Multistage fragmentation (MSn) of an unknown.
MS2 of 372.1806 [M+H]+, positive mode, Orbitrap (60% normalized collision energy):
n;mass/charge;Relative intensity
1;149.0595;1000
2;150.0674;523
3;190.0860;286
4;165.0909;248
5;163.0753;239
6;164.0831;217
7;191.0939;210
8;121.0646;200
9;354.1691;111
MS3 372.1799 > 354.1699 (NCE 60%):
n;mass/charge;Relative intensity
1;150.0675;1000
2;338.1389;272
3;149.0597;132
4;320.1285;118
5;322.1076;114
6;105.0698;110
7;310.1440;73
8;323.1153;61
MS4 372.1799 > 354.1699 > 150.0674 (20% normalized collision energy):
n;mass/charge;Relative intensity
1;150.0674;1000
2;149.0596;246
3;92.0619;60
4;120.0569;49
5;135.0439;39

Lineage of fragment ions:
C21H26NO5+ -(H2O)-> C21H24NO4+ -(C12H14NO2)-> C9H10O2+
Question: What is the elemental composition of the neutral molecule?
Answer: C21H25NO5
Question: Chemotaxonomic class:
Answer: Alkaloids and derivatives / Protoberberine alkaloids and derivatives
Question: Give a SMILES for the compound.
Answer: COc1cc2c(cc1OC)C1Cc3ccc(OC)c(OC)c3C[N+]1([O-])CC2
Question: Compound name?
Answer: Corynoxidine
Question: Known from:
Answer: Stephania rotunda, Stephania glabra and others
